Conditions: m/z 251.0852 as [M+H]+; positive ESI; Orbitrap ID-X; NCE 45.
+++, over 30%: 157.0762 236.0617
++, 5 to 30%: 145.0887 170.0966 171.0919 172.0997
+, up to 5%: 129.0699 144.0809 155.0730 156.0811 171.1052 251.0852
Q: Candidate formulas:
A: C10H8F2N6 (+0.3 ppm), C6H13F3N2O5 (+1.1 ppm), C12H14N2O2S (+1.3 ppm), C7H9F3N6O (-4.3 ppm), C7H15ClN6S (+4.7 ppm); 10 CHNOPSFCl formulas within 5 ppm
Q: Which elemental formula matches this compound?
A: C12H14N2O2S
Q: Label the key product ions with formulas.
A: 236.0617 C11H12N2O2S+; 171.1052 C12H13N+; 170.0966 C12H12N+
Q: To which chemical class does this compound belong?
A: Naphthalene sulfonic acids and derivatives
Q: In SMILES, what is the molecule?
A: O=S(N)(=O)c1cccc2c(N(C)C)cccc12
Q: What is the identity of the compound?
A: Dansylamide
